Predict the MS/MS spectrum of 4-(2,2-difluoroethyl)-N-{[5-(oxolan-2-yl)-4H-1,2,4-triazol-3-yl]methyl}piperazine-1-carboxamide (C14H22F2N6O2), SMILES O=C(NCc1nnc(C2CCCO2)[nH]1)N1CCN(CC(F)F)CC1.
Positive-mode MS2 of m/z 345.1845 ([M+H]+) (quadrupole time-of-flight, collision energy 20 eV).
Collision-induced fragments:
tall (30-100%): [195.089 151.105]
medium (5-30%): [345.185]
short (0-5%): [177.082 152.082]
CCS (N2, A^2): 185.8
